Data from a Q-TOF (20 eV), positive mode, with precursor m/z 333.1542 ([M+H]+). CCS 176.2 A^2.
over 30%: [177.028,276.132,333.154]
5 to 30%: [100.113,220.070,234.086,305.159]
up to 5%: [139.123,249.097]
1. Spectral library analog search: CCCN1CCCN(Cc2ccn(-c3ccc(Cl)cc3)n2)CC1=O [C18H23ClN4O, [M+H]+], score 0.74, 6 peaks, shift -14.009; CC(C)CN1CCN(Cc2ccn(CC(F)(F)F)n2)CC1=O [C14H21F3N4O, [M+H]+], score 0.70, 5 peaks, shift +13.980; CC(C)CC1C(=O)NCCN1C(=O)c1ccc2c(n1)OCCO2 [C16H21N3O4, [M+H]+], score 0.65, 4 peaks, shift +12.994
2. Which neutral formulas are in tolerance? C14H19F3N4O2 (+2.7 ppm), C12H24N6OS2 (+4.9 ppm), C11H20N6O6 (+7.5 ppm), C17H26F2S2 (+7.6 ppm), C19H19F3N2 (-9.4 ppm); 49 CHNOPSFCl formulas within 10 ppm
3. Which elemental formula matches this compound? C14H19F3N4O2
4. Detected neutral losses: CO (carbon monoxide) to 305.159
5. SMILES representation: c1(C(=O)N2CCN(CC(C)C)C(=O)C2)cc(C(F)(F)F)n(C)n1
6. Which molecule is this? 4-[1-methyl-5-(trifluoromethyl)-1H-pyrazole-3-carbonyl]-1-(2-methylpropyl)piperazin-2-one
